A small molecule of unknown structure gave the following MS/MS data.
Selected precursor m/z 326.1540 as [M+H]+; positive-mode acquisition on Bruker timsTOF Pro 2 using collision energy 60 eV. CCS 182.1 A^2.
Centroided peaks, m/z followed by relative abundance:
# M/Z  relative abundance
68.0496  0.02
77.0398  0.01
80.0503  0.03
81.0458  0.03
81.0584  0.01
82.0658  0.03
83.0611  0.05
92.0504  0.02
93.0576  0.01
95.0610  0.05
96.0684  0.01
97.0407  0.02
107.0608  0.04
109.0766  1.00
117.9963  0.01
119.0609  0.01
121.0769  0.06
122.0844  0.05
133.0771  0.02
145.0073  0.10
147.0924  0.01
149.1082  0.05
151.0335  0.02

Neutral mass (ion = [M+H]+): 326.1540 - 1.0073 = 325.1467 Da.
36 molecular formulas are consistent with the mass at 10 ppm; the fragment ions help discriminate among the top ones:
C15H21ClFN5 -0.7 ppm, 98%
C13H17F2N7O +1.4 ppm, 100%
C15H23N3O3S +2.2 ppm, 100%
C11H22F2N5O2P -3.7 ppm, 99%
C9H24N7O2PS +5.4 ppm, 98%
Candidates C15H23N3O3S and C13H17F2N7O explain the spectrum equally; C15H23N3O3S is correct (+2.2 ppm, RDBE 6).
Fragment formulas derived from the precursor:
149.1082 C9H13N2+, loss of C6H11NO3S
145.0073 C4H5N2O2S+, loss of C11H19NO
122.0844 C7H10N2+, loss of C8H14NO3S
121.0769 C7H9N2+, loss of C8H15NO3S
109.0766 C6H9N2+, loss of C9H15NO3S
107.0608 C6H7N2+, loss of C9H17NO3S
95.0610 C5H7N2+, loss of C10H17NO3S
83.0611 C4H7N2+, loss of C11H17NO3S
80.0503 C5H6N+, loss of C10H18N2O3S
We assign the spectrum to 2-[(3-cyclopentyl-1-methyl-1H-pyrazol-4-yl)sulfonyl]-6-oxa-2-azaspiro[3.4]octane, formula C15H23N3O3S, SMILES Cn1cc(S(=O)(=O)N2CC3(CCOC3)C2)c(C2CCCC2)n1.
